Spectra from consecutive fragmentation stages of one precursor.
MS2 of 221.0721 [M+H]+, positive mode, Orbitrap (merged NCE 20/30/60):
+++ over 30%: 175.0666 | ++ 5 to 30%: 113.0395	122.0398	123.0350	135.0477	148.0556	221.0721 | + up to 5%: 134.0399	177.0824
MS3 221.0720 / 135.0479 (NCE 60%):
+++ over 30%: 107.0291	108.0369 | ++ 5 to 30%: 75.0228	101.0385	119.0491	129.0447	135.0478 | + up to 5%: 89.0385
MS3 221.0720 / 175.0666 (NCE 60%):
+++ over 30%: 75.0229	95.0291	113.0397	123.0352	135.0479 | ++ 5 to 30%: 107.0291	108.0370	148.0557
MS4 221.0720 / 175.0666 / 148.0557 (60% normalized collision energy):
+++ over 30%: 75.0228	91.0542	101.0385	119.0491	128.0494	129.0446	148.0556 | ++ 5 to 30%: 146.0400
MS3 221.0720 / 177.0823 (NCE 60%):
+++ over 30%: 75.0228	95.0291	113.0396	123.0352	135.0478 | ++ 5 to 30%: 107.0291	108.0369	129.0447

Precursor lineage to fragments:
C11H10FN2O2+, minus CH2O2 gives C10H8FN2+, minus CHN gives C9H7FN+
C11H10FN2O2+, minus CO2 gives C10H10FN2+
Elemental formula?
C11H9FN2O2
Q: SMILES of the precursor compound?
O=C(O)Cc1ccn(-c2ccc(F)cc2)n1
Which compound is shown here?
2-[1-(4-fluorophenyl)-1H-pyrazol-3-yl]acetic acid
